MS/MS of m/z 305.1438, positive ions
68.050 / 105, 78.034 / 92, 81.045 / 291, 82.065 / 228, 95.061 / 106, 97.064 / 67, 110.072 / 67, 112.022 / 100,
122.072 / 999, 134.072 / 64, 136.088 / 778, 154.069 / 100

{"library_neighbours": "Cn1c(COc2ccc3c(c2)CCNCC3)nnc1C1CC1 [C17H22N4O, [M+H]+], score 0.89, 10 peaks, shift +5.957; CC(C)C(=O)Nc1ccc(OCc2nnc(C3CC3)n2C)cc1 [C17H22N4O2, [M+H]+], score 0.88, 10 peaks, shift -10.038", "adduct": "[M+H]+", "candidate_formulas": "C15H20N4OS (+2.4 ppm), C14H24O5S (+6.8 ppm), C8H21FN4O7 (-9.5 ppm); 32 CHNOPSFCl formulas within 10 ppm", "formula": "C15H20N4OS", "fragments": "154.069 C8H12NS+; 136.088 C7H10N3+; 122.072 C6H8N3+; 112.022 C5H6NS+; 81.045 C4H5N2+", "groups": "thiazole", "smiles": "n1(Cc2nnc(C3CC3)n2C)c2c(sc1=O)CC(C)CC2", "instrument": "Bruker timsTOF Pro 2", "collision_energy": "60 eV", "ccs": "173.8"}
